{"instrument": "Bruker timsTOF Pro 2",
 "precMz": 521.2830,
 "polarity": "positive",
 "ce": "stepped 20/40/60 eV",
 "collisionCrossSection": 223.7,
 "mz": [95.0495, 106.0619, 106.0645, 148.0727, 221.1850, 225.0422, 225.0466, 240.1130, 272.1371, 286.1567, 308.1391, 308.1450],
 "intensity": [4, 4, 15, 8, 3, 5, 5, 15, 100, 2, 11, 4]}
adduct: [2M+Na]+
formula: C13H19N3O2
fragments: 272.1371 C13H19N3NaO2+, 106.0619 C5H9NNa+
smiles: C(=O)(c1ccc(NCC2CCCO2)nc1)N(C)C
